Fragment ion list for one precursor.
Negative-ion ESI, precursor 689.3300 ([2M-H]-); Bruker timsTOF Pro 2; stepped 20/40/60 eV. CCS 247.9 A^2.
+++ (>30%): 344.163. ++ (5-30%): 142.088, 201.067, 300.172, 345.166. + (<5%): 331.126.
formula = C18H23N3O4
smiles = c12ccc(CCCC(=O)N3CC(C)CC(C(=O)O)C3)cc1[nH]c(=O)[nH]2
